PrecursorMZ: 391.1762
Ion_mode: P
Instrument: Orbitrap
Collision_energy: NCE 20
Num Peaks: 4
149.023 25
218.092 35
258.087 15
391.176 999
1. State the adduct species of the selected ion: [M+H]+
2. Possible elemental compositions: C16H29F3O5S (+0.4 ppm), C22H22N4O3 (-0.7 ppm), C13H28ClFN4O6 (+2.0 ppm); 55 CHNOPSFCl formulas within 5 ppm
3. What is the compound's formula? C22H22N4O3
4. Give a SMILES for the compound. COCc1cc(=O)n(CC(=O)Nc2ccc3c(c2)CCC3)c(-c2ccncc2)n1
